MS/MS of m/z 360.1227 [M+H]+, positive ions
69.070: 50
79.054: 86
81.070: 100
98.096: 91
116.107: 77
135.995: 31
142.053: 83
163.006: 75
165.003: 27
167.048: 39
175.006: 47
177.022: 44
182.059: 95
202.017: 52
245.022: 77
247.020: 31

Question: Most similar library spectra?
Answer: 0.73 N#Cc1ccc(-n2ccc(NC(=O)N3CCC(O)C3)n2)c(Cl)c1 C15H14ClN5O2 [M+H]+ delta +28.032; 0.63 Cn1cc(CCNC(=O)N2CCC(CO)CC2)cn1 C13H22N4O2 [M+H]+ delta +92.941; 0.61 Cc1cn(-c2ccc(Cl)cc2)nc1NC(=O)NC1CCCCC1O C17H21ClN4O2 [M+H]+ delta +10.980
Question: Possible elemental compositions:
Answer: C17H18ClN5O2 (+1.5 ppm), C20H16F3NO2 (+5.9 ppm), C20H22FNS2 (-6.5 ppm), C23H15F2NO (+9.1 ppm), C16H23FNO3PS (+9.5 ppm); 88 CHNOPSFCl formulas within 10 ppm
Question: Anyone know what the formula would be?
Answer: C17H18ClN5O2
Question: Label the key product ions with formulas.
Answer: 98.096 C6H12N+, 81.070 C6H9+, 79.054 C6H7+
Question: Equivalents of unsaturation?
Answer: 11
Question: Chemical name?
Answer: rac-(3R,4R)-N-[1-(2-chloro-4-cyanophenyl)-1H-pyrazol-3-yl]-3-(hydroxymethyl)-4-methylpyrrolidine-1-carboxamide
Question: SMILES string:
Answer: CC1CN(C(=O)Nc2ccn(-c3ccc(C#N)cc3Cl)n2)CC1CO
Question: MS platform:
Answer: Bruker timsTOF Pro 2
Question: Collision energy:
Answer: 60 eV
Question: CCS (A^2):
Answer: 192.7
